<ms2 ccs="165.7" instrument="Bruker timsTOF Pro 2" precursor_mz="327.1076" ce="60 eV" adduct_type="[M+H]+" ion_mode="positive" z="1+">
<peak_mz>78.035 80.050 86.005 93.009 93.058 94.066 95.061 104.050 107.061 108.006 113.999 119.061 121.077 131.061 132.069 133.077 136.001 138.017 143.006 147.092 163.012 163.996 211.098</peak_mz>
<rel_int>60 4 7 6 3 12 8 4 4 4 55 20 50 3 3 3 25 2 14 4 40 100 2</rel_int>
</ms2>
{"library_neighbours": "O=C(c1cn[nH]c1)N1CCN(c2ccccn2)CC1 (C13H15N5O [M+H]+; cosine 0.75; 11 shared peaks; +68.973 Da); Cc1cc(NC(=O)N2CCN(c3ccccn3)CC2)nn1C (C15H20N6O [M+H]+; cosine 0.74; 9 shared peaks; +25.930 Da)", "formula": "C14H13F3N4O2", "fragments": "163.996 C5HF3NO2+; 163.012 C5H2F3N2O+; 136.001 C4HF3NO+", "groups": "amide, pyridine, piperazine, trifluoromethyl", "smiles": "O=C(c1ncoc1C(F)(F)F)N1CCN(c2ccccn2)CC1", "name": "1-(pyridin-2-yl)-4-[5-(trifluoromethyl)-1,3-oxazole-4-carbonyl]piperazine"}
